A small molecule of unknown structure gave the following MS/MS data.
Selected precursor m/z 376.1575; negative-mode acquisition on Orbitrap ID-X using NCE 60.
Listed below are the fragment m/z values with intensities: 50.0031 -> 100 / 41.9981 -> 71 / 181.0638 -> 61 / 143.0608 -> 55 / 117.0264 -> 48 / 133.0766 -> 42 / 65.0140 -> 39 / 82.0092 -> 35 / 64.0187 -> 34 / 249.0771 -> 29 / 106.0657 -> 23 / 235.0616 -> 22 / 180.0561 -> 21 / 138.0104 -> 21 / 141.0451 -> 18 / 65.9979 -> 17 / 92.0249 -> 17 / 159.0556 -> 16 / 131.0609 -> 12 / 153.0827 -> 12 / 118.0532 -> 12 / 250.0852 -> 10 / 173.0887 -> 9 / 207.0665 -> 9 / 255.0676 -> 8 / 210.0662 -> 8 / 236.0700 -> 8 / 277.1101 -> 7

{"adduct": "[M-H]-", "neutral_mass": "377.1663", "precursor_ion": "C18H20F2N5O2-", "fragments": "143.0608 C9H7N2-; 133.0766 C8H9N2-; 117.0264 C4H3F2N2-; 50.0031 C3N-; 41.9981 CNO-", "diagnostic_ions": "41.9981 = cyanate", "formula": "C18H21F2N5O2", "rdbe": "10", "groups": "amide; urea; benzene ring; pyrazole", "smiles": "CC(C)Cn1ncc(C(=O)Nc2ccc3c(c2)CCN3C(N)=O)c1C(F)F"}
